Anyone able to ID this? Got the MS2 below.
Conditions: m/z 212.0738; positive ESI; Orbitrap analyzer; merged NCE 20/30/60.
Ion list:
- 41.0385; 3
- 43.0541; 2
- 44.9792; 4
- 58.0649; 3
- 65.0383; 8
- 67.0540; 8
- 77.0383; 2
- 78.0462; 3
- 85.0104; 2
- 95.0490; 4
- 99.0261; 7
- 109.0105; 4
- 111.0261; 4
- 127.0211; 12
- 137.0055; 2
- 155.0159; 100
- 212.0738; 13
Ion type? [M+H]+
Calculate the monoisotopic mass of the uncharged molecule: 211.0667
Determine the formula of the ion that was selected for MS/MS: C10H14NO2S+
What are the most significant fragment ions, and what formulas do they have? 155.0159 C7H7O2S+; 127.0211 C6H7OS+; 65.0383 C5H5+
What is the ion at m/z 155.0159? C7H7O2S+
Neutral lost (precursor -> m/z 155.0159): C3H7N
Formula: C10H13NO2S
DBE: 5
Groups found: carboxylic acid, tertiary amine, thiophene
Output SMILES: C1c2sc(C(=O)O)cc2CN1C(C)C
